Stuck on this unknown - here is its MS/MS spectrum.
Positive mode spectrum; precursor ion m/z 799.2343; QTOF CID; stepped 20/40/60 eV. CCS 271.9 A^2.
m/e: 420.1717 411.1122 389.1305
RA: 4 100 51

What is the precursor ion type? [2M+Na]+. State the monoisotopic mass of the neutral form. 388.1223. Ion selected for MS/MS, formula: C46H34F2N4NaO6+. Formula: C23H17FN2O3. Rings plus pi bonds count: 16. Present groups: amide, imide, benzene ring, aryl fluoride. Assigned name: 3-(1,3-dioxo-2,3-dihydro-1H-isoindol-2-yl)-N-[(3-fluorophenyl)methyl]-N-methylbenzamide. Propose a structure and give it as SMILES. CN(Cc1cccc(F)c1)C(=O)c1cccc(N2C(=O)c3ccccc3C2=O)c1.
